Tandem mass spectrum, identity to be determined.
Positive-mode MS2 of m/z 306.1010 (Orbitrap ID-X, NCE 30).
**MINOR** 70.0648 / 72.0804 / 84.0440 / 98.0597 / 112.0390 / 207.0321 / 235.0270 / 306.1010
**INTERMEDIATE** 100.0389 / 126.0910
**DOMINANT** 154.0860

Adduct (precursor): [M+H]+. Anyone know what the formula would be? C15H16ClN3O2. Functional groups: amide; benzene ring; pyrrolidine; aryl chloride. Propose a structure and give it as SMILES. O=C(CCc1nc(-c2ccc(Cl)cc2)no1)N1CCCC1.
